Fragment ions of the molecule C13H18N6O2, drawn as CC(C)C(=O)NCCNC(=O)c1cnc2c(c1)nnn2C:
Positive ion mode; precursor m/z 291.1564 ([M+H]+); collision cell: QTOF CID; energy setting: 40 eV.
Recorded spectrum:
  78.034 : 73
  105.046 : 167
  106.029 : 102
  114.092 : 118
  133.040 : 999
  161.047 : 74
  176.083 : 504
  204.088 : 101
Ion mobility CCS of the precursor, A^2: 174.0
